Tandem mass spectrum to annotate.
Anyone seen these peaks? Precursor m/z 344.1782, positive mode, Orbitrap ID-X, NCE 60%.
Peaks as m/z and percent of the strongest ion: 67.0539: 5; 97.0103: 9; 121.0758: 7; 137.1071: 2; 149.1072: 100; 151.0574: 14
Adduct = [M+H]+
Formula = C19H25N3OS
Smiles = Cn1nc(CNC(=O)C2(c3cccs3)CCCC2)c2c1CCCC2
